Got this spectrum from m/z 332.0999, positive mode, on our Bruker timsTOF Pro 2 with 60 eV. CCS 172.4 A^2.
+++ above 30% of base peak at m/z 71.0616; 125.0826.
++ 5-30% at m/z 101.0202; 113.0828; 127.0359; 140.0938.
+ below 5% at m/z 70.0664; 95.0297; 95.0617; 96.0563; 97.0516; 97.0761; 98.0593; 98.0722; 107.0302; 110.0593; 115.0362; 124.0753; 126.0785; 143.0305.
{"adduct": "[M+H]+", "fragments": "127.0359 C7H5F2+, 125.0826 C5H9N4+, 113.0828 C4H9N4+", "formula": "C12H15F2N5O2S", "groups": "aniline nitrogen, sulfonamide, benzene ring, aryl fluoride", "smiles": "Cc1cc(F)c(S(=O)(=O)NCc2nnc(N(C)C)[nH]2)c(F)c1"}
